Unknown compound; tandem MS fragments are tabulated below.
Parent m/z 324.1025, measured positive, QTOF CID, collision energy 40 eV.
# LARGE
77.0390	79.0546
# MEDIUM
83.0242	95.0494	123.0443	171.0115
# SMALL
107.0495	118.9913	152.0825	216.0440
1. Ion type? [M+H]+
2. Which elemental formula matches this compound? C14H17N3O4S
3. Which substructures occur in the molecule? methoxy, sulfonamide, benzene ring, pyrrolidine
4. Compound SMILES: C1CN(S(=O)(=O)c2ccccc2OC)CC1c1nc(C)no1
